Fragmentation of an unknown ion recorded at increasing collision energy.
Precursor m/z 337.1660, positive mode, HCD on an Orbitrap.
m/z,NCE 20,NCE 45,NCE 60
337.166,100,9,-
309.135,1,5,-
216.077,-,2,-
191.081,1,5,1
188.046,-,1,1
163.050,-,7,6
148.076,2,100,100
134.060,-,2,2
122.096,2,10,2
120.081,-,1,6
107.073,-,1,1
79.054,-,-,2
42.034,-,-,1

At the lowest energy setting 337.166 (C19H21N4O2+) is the base peak; at the highest, 148.076 (C9H10NO+) is.
{"adduct": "[M+H]+", "formula": "C19H20N4O2", "smiles": "CCn1cnc2cc(NC(=O)c3ccc(N(C)C)cc3)ccc2c1=O"}
